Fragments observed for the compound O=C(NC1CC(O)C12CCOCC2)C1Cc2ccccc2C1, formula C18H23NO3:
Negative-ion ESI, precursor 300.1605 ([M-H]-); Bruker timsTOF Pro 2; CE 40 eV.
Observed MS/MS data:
<pre>
108.0818 <0.43> <C7H10N->
115.0545 <1.00> <C9H7->
118.0664 <0.04> <C8H8N->
120.0449 <0.09> <C7H6NO->
140.0491 <0.42> <C10H6N->
142.0658 <0.09> <C10H8N->
159.0804 <0.21> <C11H11O->
160.0764 <0.68> <C10H10NO->
167.0895 <0.06>
182.0639 <0.04>
184.0788 <0.04>
186.0926 <0.39> <C12H12NO->
207.1170 <0.07>
226.1236 <0.38> <C15H16NO->
250.1236 <0.08> <C17H16NO->
252.1394 <0.99> <C17H18NO->
256.1343 <0.10> <C16H18NO2->
300.1603 <0.04> <C18H22NO3->
</pre>
Ion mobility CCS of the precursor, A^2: 175.2
